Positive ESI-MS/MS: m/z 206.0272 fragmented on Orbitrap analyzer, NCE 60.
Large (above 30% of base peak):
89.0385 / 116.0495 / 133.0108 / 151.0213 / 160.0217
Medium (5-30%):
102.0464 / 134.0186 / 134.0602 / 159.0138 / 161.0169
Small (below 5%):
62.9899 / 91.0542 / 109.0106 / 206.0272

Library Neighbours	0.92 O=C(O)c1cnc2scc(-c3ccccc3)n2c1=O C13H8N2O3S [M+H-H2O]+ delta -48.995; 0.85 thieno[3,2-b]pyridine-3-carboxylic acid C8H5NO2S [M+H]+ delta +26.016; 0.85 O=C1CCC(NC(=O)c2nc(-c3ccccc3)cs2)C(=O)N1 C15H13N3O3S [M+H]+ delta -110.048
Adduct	[M+H]+
Candidate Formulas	C8HF2N5 (-0.4 ppm), C4H6F3NO5 (+0.6 ppm), C10H7NO2S (+0.8 ppm), C5H10F3NS2 (-3.7 ppm), C7H8FNO3S (-4.7 ppm)
Formula	C10H7NO2S
Fragments	160.0217 C9H6NS+, 159.0138 C9H5NS+
Neutral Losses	CH2O2 (formic acid (or H2O + CO)) to 160.0217
Name	4-PHENYLTHIAZOLE-2-CARBOXYLIC ACID
Smiles	O=C(O)c1nc(-c2ccccc2)cs1
